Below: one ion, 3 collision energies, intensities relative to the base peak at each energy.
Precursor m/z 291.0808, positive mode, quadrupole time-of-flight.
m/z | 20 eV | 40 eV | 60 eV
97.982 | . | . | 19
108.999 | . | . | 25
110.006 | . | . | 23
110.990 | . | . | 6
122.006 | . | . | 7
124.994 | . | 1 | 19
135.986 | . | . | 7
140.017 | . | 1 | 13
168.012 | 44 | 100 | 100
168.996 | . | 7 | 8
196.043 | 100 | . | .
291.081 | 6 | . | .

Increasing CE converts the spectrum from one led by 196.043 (C9H10NO2S+) to one led by 168.012 (C7H6NO2S+).
1. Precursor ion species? [M+H]+
2. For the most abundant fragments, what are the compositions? 196.043 C9H10NO2S+, 168.012 C7H6NO2S+, 140.017 C6H6NOS+, 97.982 C4H2OS+
3. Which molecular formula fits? C14H14N2O3S
4. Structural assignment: CCN(C(=O)c1ccc(C(=O)OC)s1)c1ccncc1
